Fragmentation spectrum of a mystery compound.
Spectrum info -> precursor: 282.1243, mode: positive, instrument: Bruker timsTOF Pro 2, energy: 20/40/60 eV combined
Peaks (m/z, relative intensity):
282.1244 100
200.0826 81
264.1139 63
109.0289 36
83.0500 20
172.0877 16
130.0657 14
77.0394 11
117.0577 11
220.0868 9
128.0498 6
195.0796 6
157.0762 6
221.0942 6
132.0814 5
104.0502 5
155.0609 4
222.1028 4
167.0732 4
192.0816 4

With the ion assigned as [M+H]+, the free molecule has mass 282.1243 - 1.0073 = 281.1170.
Even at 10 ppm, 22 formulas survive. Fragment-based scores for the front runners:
C8H17ClFN7O +1.1 ppm, 83%
C7H17FN7O2P +1.7 ppm, 94%
C16H15N3O2 +2.1 ppm, 100%
C9H12FN9O +7.6 ppm, 88%
Top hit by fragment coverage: C16H15N3O2 [+2.1 ppm, RDBE 11]
Explaining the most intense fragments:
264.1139 C16H14N3O+, loss of water (H2O)
220.0868 C14H10N3+, loss of C2H6O2
200.0826 C11H10N3O+, loss of C5H6O
172.0877 C10H10N3+, loss of C6H6O2
157.0762 C10H9N2+, loss of C6H7NO2
128.0498 C9H6N+, loss of C7H10N2O2
109.0289 C6H5O2+, loss of C10H11N3
83.0500 C5H7O+, loss of C11H9N3O
77.0394 C6H5+, loss of C10H11N3O2; phenyl
Which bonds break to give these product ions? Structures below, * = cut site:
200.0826 *C(=O)Nc1nn(-c2ccccc2)cc1C
172.0877 *Nc1nn(-c2ccccc2)cc1C
157.0762 *c1nn(-c2ccccc2)cc1C
109.0289 *C(=O)c1ccc(C)o1
Structure: Cc1ccc(C(=O)Nc2nn(-c3ccccc3)cc2C)o1 (C16H15N3O2).
